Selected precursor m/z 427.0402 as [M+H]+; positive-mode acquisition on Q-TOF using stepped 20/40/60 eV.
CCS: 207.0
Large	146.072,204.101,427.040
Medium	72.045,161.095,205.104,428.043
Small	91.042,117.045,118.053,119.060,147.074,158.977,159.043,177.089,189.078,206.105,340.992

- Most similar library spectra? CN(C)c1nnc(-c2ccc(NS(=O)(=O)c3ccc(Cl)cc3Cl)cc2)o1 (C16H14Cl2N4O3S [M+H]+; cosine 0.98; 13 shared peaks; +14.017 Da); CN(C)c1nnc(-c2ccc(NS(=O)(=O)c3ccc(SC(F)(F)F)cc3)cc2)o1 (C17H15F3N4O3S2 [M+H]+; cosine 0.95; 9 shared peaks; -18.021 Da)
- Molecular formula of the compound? C17H16Cl2N4O3S
- Major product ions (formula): 146.072 C8H8N3+, 118.053 C7H6N2+, 117.045 C7H5N2+
- Which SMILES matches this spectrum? Cc1c(Cl)cc(S(=O)(=O)Nc2ccc(-c3nnc(N(C)C)o3)cc2)cc1Cl
